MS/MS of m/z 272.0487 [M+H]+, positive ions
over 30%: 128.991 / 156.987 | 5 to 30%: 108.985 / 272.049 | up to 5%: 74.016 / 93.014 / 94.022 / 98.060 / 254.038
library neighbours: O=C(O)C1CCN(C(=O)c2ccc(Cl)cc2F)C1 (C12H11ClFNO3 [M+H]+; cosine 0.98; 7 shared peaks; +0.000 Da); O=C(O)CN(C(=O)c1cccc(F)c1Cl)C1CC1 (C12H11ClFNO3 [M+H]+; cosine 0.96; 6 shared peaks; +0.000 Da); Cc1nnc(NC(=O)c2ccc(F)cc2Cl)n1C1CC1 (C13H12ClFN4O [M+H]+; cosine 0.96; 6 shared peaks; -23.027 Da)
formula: C12H11ClFNO3
fragments: 254.038 C12H10ClFNO2+, 156.987 C7H3ClFO+, 128.991 C6H3ClF+
neutral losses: H2O (water) to 254.038
smiles: O=C(O)C1CCN(C(=O)c2cccc(F)c2Cl)C1
instrument: Bruker timsTOF Pro 2
collision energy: 20/40/60 eV combined
ccs: 153.3
